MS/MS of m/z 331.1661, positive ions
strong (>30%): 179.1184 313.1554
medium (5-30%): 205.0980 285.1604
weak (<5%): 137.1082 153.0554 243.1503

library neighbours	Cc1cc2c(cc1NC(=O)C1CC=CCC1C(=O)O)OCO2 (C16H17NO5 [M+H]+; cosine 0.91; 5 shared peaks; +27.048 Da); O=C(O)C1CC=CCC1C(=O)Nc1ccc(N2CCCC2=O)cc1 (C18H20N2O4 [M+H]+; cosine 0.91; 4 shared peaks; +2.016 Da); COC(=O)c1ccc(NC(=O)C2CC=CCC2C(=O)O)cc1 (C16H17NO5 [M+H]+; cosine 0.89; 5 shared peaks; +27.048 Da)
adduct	[M+H]+
formula	C18H22N2O4
rdbe	9
groups	carboxylic acid, amide, benzene ring
smiles	CC(=O)Nc1c(C)ccc(NC(=O)C2CC=CCC2C(=O)O)c1C
name	6-[(3-acetamido-2,4-dimethylphenyl)carbamoyl]cyclohex-3-ene-1-carboxylic acid
instrument	Bruker timsTOF Pro 2
collision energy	20 eV
ccs	181.5
